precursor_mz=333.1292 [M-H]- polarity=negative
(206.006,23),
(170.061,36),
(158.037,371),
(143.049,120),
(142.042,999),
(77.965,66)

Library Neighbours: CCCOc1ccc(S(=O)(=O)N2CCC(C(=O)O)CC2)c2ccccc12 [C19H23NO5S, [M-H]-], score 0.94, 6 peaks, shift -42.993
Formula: C17H22N2O3S
Fragments: 77.965 NO2S-
Groups: secondary amine; sulfonamide; benzene ring; pyrrolidine
Smiles: CCOc1ccc(S(=O)(=O)NCC2CCCN2)c2ccccc12
Instrument: Bruker timsTOF Pro 2
Collision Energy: 60 eV
Ccs: 182.6
